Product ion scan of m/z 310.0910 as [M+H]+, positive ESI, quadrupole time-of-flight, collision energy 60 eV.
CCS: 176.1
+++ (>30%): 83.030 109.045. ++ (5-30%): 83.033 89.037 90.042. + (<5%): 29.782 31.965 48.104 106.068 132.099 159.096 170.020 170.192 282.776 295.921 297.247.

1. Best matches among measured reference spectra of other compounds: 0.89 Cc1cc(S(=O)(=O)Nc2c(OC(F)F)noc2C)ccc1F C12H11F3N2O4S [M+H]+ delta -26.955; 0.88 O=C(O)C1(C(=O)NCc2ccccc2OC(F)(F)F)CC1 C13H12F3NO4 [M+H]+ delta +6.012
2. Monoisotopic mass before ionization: 309.0835
3. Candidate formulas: C15H16FNO3S (+0.7 ppm), C9H19Cl2F2N3O2 (+4.8 ppm), C12H18Cl2FN3O (+8.5 ppm); 47 CHNOPSFCl formulas within 10 ppm
4. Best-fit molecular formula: C15H16FNO3S
5. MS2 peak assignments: 109.045 C7H6F+, 89.037 C7H5+
6. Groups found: sulfonamide; benzene ring; aryl fluoride
7. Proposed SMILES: Cc1ccc(F)cc1S(=O)(=O)NCCOc1ccccc1
